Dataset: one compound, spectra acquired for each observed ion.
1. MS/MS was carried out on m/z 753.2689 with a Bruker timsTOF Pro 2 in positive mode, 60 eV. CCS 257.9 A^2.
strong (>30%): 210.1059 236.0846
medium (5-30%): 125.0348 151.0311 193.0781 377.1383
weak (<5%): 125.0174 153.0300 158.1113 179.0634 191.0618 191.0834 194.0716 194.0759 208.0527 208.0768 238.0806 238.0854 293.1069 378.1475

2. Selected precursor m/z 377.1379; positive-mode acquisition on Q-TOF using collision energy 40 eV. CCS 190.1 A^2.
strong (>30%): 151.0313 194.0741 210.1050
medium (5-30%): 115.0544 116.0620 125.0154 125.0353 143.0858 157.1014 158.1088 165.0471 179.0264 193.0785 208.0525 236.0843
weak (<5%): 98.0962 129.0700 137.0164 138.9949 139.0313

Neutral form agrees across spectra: 376.1308 from 753.2689 as [2M+H]+; 376.1306 from 377.1379 as [M+H]+.
formula: C18H21ClN4O3
fragments: from the [M+H]+ precursor, 236.0843 C13H15ClNO+, 210.1050 C12H17ClN+, 194.0741 C11H13ClN+, 165.0471 C10H10Cl+, 151.0313 C9H8Cl+
smiles: CC1(c2ccc(Cl)cc2)CCN(C(=O)NCc2cc(C(N)=O)no2)CC1
